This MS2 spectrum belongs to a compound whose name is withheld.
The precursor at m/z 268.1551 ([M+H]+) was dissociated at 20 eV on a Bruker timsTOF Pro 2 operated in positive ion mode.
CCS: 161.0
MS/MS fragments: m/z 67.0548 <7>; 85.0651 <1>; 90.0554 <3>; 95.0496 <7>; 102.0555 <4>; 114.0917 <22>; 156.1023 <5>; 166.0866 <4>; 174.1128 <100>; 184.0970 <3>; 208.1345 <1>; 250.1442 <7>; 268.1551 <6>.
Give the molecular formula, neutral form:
C14H21NO4
Structural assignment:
O=C(O)CCN(C(=O)C1CC=CC1)C1CCOCC1
